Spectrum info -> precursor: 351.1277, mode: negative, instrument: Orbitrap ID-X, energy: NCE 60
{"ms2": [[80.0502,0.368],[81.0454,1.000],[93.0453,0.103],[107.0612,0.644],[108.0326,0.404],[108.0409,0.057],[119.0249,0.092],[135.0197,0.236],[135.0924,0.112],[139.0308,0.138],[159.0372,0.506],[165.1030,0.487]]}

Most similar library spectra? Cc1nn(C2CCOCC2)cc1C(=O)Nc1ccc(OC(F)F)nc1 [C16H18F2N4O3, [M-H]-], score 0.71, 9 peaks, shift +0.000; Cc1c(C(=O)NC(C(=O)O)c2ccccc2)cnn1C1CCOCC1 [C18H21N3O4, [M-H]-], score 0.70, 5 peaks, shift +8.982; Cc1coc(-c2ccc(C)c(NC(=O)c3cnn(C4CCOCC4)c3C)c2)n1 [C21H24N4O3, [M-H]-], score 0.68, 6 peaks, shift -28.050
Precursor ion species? [M-H]-
Neutral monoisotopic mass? 352.1347
Molecular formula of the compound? C16H18F2N4O3
Fragment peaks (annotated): 165.1030 C9H13N2O-; 159.0372 C6H5F2N2O-; 108.0326 C5H4N2O-; 107.0612 C6H7N2-; 81.0454 C4H5N2-
Anyone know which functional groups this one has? amide; pyridine; pyrazole
Translate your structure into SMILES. Cc1c(C(=O)Nc2ccc(OC(F)F)nc2)cnn1C1CCOCC1
